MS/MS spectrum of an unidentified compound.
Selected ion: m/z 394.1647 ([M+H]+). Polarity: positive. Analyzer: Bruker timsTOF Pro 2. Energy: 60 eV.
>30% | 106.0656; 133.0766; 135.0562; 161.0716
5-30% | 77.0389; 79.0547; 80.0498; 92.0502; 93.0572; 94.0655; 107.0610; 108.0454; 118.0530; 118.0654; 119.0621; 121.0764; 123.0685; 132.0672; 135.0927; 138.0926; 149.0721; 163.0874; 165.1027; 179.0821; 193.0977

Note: [M+H]+ assumed; M = 394.1647 - 1.0073 = 393.1574 Da.
112 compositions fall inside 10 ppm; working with C18H24ClN5O3 (+1.7 ppm; RDBE 9).
Explaining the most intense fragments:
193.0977 C10H13N2O2+, loss of C8H12ClN3O
165.1027 C9H13N2O+, loss of C9H12ClN3O2
161.0716 C9H9N2O+, loss of C9H16ClN3O2
135.0562 C7H7N2O+, loss of C11H18ClN3O2
133.0766 C8H9N2+, loss of C10H16ClN3O3
121.0764 C7H9N2+, loss of C11H16ClN3O3
118.0530 C7H6N2+, loss of C11H19ClN3O3
107.0610 C6H7N2+, loss of C12H18ClN3O3
92.0502 C6H6N+, loss of C12H19ClN4O3
Rough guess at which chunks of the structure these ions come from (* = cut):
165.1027 *Cn1nc2c(c1*)CC(C)OC2C
161.0716 *Cn1nc2c(c1*)CC(C)OC2C
Formula C18H24ClN5O3 - structure COCCn1nc2c(c1C(=O)N1CC(n3cc(Cl)cn3)C1)CC(C)OC2C.
Other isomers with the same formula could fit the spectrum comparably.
